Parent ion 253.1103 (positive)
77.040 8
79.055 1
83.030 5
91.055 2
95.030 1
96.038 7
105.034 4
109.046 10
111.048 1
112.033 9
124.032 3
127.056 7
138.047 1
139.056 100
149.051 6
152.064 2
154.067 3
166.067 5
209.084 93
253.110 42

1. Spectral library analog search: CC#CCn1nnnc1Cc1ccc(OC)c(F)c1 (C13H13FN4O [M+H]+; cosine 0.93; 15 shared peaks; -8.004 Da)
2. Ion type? [M+H]+
3. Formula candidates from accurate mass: C11H13FN4O2 (+3.1 ppm), C6H14ClFN8 (+6.4 ppm), C12H22Cl2O (-6.9 ppm), C14H12N4O (+7.6 ppm), C14H20S2 (+9.4 ppm); 15 CHNOPSFCl formulas within 10 ppm
4. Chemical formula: C11H13FN4O2
5. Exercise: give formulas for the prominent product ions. 209.084 C9H10FN4O+, 139.056 C8H8FO+, 109.046 C7H6F+
6. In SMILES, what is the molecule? COc1ccc(Cc2nnnn2CCO)cc1F
7. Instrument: Bruker timsTOF Pro 2
8. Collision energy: stepped 20/40/60 eV
9. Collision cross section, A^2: 158.7
